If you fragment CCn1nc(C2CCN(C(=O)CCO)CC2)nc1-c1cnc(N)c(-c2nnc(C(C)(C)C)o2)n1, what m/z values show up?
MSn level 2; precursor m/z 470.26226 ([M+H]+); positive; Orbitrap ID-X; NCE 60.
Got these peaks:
{82.06498, 46} C5H8N+
{258.10983, 100}
{270.10996, 92} C12H12N7O+
{313.15219, 60} C14H17N8O+
{315.16769, 50} C14H19N8O+
{341.18344, 40} C16H21N8O+
{396.22555, 36} C19H26N9O+
{398.24118, 73} C19H28N9O+
